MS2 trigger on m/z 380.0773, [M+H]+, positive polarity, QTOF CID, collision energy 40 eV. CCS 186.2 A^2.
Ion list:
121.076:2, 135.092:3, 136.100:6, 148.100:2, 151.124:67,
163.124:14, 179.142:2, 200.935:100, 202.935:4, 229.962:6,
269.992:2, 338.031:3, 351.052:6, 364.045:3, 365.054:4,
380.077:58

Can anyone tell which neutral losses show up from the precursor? CH3 (a methyl radical) to 365.054
Molecular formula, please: C17H19BrFN3O
2D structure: CC(C)c1nc2c(n1C)CCN(C(=O)c1cc(Br)ccc1F)C2
